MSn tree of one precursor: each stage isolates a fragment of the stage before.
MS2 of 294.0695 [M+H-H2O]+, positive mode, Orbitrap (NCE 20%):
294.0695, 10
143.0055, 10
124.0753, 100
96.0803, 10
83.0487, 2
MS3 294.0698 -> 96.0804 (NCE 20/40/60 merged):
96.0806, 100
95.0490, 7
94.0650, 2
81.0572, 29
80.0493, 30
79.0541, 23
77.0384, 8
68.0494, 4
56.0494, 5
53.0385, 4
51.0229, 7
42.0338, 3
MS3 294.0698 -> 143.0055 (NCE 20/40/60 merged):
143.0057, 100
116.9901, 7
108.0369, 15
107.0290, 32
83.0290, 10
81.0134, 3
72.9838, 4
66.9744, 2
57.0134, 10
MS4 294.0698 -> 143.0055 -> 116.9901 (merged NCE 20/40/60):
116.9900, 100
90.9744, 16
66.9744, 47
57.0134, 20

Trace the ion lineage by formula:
C15H14ClFNO2+ -(C9H4ClFO2)-> C6H10N+
C15H14ClFNO2+ -(C8H9NO2)-> C7H5ClF+ -(C2H2)-> C5H3ClF+
1. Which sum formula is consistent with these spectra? C15H15ClFNO3
2. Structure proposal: CC(O)(CNC(=O)Cc1c(F)cccc1Cl)c1ccco1
